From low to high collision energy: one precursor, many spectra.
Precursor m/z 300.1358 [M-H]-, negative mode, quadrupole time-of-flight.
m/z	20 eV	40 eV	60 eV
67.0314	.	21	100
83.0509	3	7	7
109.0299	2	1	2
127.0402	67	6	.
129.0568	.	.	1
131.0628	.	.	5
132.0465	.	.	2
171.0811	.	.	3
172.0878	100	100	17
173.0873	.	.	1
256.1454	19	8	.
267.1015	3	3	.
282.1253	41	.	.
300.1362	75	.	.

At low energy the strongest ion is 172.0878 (C10H10N3-), but at high energy 67.0314 (C3H3N2-) outgrows it.
Formula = C16H19N3O3
Smiles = CC(C)(CC(=O)Nc1cccc(Cn2cccn2)c1)C(=O)O
Name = 2,2-dimethyl-3-({3-[(1H-pyrazol-1-yl)methyl]phenyl}carbamoyl)propanoic acid
